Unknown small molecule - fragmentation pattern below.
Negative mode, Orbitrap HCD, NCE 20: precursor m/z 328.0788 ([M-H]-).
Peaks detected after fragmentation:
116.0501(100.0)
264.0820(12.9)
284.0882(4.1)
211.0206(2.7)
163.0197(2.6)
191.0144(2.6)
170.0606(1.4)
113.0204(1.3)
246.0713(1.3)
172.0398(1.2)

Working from [M-H]-: M = 328.0788 + 1.0073 = 329.0861 Da.
32 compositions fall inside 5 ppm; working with C18H13F2NO3 (-0.8 ppm; RDBE 12).
Fragment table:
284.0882 C17H12F2NO-, loss of carbon dioxide (CO2)
264.0820 C17H11FNO-, loss of CHFO2
116.0501 C8H6N-, loss of C10H6F2O3
Substructure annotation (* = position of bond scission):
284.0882 *C(CC(=O)c1ccc(F)cc1F)c1c[nH]c2ccccc12
116.0501 *c1c[nH]c2ccccc12
Solution: Mitochonic acid 5 (C18H13F2NO3), SMILES O=C(CC(C(=O)O)c1c[nH]c2ccccc12)c1ccc(F)cc1F.
